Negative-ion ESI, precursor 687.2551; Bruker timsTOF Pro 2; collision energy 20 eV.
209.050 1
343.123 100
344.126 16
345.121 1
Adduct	[2M-H]-
Neutral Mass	344.1307
Formula	C17H20N4O2S
Precursor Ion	C34H39N8O4S2-
Fragments	343.123 C17H19N4O2S-
Groups	phenol; urea; benzene ring; imidazole; thiazole
Smiles	CC(Cc1ccc(O)cc1)N(C)C(=O)NCc1cn2ccsc2n1
